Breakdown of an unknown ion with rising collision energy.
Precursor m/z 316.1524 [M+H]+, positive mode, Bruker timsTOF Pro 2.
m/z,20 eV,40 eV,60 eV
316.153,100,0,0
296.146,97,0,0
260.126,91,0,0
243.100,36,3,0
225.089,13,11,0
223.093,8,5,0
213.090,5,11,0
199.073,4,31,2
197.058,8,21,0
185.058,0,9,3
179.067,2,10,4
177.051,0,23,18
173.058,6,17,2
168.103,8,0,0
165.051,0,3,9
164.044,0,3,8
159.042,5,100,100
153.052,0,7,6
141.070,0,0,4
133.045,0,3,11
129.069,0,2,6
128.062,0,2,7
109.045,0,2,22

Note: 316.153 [C16H21F3NO2+] is the top peak at low CE, replaced by 159.042 [C8H6F3+] once the energy is high.
fragments: 296.146 C16H20F2NO2+, 260.126 C13H17F3NO+, 243.100 C13H14F3O+, 225.089 C13H12F3+, 213.090 C12H12F3+, 199.073 C11H10F3+, 197.058 C11H8F3+, 177.051 C11H7F2+
formula: C16H20F3NO2
smiles: CCC(=O)NCC1(c2cccc(C(F)(F)F)c2)CCOCC1
